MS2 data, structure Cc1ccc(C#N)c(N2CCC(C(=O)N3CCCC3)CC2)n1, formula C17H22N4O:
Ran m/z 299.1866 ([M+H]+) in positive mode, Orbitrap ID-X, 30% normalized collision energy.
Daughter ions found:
mz INTENSITY assignment
72.0804 0.15 C4H10N+
146.0709 0.31 C8H8N3+
166.1222 0.05 C10H16NO+
200.1180 0.34 C12H14N3+
228.1131 1.00 C13H14N3O+
299.1874 0.09 C17H23N4O+
